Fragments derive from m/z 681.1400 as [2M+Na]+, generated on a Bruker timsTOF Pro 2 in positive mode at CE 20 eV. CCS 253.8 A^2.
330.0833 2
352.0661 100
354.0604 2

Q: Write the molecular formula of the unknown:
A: C14H19NO4S2
